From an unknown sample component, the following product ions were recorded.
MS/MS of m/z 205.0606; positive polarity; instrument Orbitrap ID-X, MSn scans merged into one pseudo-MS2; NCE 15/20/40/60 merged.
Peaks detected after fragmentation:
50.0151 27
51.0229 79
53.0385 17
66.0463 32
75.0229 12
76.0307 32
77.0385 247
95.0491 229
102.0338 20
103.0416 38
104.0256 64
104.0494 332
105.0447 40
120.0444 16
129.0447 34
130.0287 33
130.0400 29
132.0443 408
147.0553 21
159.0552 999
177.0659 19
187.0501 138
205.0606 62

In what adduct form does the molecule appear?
[M+H]+
Write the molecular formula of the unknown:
C10H8N2O3
Structural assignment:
O=C(O)Cn1ncc2ccccc2c1=O
